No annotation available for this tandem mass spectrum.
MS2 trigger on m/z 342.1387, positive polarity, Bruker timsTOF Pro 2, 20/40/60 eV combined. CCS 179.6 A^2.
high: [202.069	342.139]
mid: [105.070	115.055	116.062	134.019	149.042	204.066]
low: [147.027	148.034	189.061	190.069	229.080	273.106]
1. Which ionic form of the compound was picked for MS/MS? [M+H]+
2. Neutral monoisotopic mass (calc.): 341.1310
3. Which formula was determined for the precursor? C17H20N5OS+
4. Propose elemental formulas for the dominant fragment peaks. 229.080 C13H13N2S+; 202.069 C12H12NS+; 190.069 C11H12NS+; 189.061 C11H11NS+
5. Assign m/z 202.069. C12H12NS+
6. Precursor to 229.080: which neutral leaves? C4H7N3O
7. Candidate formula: C17H19N5OS
8. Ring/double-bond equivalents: 11
9. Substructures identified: amide, benzene ring, thiazole
10. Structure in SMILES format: Cc1sc(CCNC(=O)C(C)n2cncn2)nc1-c1ccccc1
